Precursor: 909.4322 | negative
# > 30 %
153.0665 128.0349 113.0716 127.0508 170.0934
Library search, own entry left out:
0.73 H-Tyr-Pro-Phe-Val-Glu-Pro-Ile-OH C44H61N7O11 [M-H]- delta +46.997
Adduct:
[M-H]-
Exact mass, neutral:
910.4396
What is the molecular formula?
C39H62N10O15
Which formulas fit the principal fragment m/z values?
128.0349 C5H6NO3-; 127.0508 C5H7N2O2-
Which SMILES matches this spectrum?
CC(=O)NC(CCCCN)C(=O)N1CCCC1C(=O)NC(CO)C(=O)NC(CO)C(=O)N1CCCC1C(=O)N1CCCC1C(=O)NC(CCC(=O)O)C(=O)NC(CCC(N)=O)C(=O)O
MS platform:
Orbitrap ID-X
Energy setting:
NCE 60%
